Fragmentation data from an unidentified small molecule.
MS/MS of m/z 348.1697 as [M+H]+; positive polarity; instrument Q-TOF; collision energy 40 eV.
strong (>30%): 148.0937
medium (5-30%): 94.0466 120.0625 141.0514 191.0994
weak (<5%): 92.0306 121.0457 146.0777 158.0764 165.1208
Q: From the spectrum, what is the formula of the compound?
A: C16H21F4N3O
Q: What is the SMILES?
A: O=C(NCCc1c(F)cccc1F)NC1CCN(CC(F)F)CC1
